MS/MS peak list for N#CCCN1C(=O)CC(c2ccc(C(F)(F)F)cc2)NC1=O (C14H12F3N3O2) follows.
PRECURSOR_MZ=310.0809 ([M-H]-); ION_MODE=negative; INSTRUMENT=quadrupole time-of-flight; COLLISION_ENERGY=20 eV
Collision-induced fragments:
214.0489 7 C10H7F3NO-
257.0548 100 C11H8F3N2O2-
268.0711 7 C12H9F3N3O-
310.0820 28 C14H11F3N3O2-
